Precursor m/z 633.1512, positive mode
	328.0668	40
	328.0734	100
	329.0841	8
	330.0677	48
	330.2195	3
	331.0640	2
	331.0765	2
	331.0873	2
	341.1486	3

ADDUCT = [2M+Na]+
FORMULA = C16H16ClNO3
INSTRUMENT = Bruker timsTOF Pro 2
COLLISION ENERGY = 20 eV
CCS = 248.6
